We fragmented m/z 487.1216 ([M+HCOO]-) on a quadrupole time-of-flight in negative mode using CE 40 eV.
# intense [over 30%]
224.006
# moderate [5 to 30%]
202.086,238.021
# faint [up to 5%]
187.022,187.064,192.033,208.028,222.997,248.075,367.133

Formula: C22H23ClN4O2S
Fragments: 238.021 C10H9ClN3S-, 224.006 C9H7ClN3S-, 192.033 C9H7ClN3-
Groups: amide, methoxy, thioether, benzene ring, aryl chloride
Smiles: COc1ccc(C(NC(=O)CSc2nnc(-c3ccc(Cl)cc3)n2C)C2CC2)cc1
